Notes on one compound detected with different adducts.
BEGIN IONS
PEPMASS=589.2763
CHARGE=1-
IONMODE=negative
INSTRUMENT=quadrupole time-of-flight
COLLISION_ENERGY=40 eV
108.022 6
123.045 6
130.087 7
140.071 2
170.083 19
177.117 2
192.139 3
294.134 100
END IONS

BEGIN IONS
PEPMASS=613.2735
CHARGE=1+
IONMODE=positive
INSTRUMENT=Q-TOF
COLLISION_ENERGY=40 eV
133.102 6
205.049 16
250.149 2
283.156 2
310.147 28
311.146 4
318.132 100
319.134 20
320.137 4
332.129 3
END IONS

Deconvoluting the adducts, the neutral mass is 295.1418 from 589.2763 as [2M-H]-; 295.1421 from 613.2735 as [2M+Na]+.
Question: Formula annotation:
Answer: C15H21NO5
Question: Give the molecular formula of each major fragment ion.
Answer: from the [2M-H]- precursor, 294.134 C15H20NO5-, 170.083 C8H12NO3-, 130.087 C6H12NO2-, 123.045 C7H7O2-, 108.022 C6H4O2-
Question: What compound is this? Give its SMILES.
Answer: COc1ccc(OCC(=O)NC(CC(C)C)C(=O)O)cc1
